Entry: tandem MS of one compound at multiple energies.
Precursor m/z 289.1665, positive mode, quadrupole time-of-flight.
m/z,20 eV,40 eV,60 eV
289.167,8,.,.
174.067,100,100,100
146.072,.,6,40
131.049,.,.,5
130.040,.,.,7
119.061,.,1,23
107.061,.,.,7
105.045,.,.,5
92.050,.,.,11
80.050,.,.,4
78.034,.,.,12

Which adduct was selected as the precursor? [M+H]+
Which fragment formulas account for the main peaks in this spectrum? 174.067 C9H8N3O+; 146.072 C8H8N3+; 92.050 C6H6N+; 78.034 C5H4N+
Write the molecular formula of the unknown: C15H20N4O2
Elucidated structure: CCC1CN(C(=O)c2cnn3c(C)cc(C)nc23)CCO1
